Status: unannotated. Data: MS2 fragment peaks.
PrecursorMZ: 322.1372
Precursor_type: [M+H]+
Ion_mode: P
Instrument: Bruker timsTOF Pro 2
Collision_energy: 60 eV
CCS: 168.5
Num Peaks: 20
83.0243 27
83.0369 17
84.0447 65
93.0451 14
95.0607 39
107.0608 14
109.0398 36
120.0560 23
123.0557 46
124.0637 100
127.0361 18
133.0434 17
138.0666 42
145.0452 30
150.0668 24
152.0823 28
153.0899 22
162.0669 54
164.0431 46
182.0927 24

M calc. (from [M+H]+): 322.1372 - 1.0073 = 321.1299 Da
Mass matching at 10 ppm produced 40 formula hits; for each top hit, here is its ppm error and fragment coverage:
C11H15N9O3 +0.4 ppm, 98%
C16H17F2N3O2 +3.2 ppm, 98%
C15H19N3O5 -7.9 ppm, 93%
Fragment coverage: C16H17F2N3O2 equals C11H15N9O3. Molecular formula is C16H17F2N3O2 (+3.2 ppm, RDBE 9).
Peak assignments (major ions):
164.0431 C10H6F2+, loss of C6H12N3O2
138.0666 C6H8N3O+, loss of C10H10F2O
123.0557 C6H7N2O+, loss of C10H11F2NO
95.0607 C5H7N2+, loss of C11H11F2NO2
84.0447 C4H6NO+, loss of C12H12F2N2O
All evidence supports C16H17F2N3O2 with the connectivity COc1cc(C)nc(N2CC(O)CC2c2ccc(F)c(F)c2)n1.
